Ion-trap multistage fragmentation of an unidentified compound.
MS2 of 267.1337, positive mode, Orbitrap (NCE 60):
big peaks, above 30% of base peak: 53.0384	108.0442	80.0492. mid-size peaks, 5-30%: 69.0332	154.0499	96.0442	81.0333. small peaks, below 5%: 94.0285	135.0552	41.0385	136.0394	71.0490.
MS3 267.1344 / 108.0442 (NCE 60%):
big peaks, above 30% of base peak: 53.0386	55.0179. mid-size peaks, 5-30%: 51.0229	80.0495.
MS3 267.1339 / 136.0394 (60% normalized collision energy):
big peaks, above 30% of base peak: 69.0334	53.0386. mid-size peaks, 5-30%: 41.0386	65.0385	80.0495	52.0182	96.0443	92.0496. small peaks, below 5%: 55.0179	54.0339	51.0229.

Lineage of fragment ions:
C13H19N2O4+, minus C7H13NO3 gives C6H6NO+
C13H19N2O4+, minus C6H13NO2 gives C7H6NO2+
Which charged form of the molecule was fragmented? [M+H]+
Based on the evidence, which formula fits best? C13H18N2O4
In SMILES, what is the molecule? COCC1CN(C(=O)c2ncoc2C2CC2)CCO1
